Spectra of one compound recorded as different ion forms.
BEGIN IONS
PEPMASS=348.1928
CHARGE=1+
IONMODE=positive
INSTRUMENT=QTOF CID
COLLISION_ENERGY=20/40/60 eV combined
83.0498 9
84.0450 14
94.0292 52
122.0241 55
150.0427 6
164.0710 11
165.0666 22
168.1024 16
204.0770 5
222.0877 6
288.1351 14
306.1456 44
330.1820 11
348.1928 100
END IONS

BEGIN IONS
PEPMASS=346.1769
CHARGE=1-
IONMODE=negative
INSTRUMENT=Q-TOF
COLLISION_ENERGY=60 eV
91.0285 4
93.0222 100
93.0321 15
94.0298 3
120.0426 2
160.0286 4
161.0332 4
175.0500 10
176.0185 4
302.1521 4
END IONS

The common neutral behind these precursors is 347.1855 from 348.1928 as [M+H]+; 347.1842 from 346.1769 as [M-H]-.
FORMULA: C18H25N3O4
FRAGMENTS: from the [M-H]- precursor, 175.0500 C9H7N2O2-, 161.0332 C8H5N2O2-, 160.0286 C8H4N2O2-, 93.0222 C5H3NO-, 91.0285 C5H3N2-
SMILES: O(c1cncc(C(=O)NC2CCN(C3CCOCC3)C2=O)c1)C(C)C
